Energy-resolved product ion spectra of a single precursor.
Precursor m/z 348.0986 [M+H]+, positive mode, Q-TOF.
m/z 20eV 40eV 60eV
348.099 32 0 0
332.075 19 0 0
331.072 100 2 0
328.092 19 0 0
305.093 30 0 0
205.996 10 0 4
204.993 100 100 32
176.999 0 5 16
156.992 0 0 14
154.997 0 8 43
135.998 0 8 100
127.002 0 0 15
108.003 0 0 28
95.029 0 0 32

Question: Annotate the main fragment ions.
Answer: 331.072 C14H14F3N2O2S+; 328.092 C14H16F2N3O2S+; 305.093 C13H16F3N2OS+; 204.993 C8H4F3OS+; 176.999 C7H4F3S+
Question: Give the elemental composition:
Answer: C14H16F3N3O2S
Question: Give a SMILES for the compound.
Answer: N1(C(=O)c2ccccc2SC(F)(F)F)CCCN(C(N)=O)CC1
Question: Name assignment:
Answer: 4-{2-[(trifluoromethyl)sulfanyl]benzoyl}-1,4-diazepane-1-carboxamide
